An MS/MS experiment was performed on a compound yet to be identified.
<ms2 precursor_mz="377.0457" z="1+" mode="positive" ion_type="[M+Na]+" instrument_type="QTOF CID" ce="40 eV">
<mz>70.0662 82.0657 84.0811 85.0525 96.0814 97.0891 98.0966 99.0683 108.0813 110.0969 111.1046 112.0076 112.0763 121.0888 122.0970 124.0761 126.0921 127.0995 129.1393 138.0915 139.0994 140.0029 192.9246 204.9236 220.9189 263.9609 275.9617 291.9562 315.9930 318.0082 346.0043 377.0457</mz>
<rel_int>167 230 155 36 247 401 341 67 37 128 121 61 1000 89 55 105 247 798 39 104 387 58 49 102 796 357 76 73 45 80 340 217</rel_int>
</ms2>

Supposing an [M+Na]+ ion, M works out to 377.0457 - 22.9892 = 354.0565 Da.
Elemental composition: C15H19BrN2O3, -4.0 ppm, RDBE 7.
Peak-by-peak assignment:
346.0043 C14H14BrNNaO3+, loss of CH5N
127.0995 C7H13NO+, loss of C8H6BrNNaO2
126.0921 C7H12NO+, loss of C8H7BrNNaO2
112.0763 C6H10NO+, loss of C9H9BrNNaO2
98.0966 C6H12N+, loss of C9H7BrNNaO3
97.0891 C6H11N+, loss of C9H8BrNNaO3
96.0814 C6H10N+, loss of C9H9BrNNaO3
82.0657 C5H8N+, loss of C10H11BrNNaO3
70.0662 C4H8N+, loss of C11H11BrNNaO3; pyrrolinium (proline/pyrrolidine immonium)
Fragments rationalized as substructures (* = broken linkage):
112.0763 *N1CCCC1(*)COC
Thus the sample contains 1-(2-bromo-3-methylbenzoyl)-2-(methoxymethyl)pyrrolidine-2-carboxamide (C15H19BrN2O3), drawn as COCC1(C(N)=O)CCCN1C(=O)c1cccc(C)c1Br.
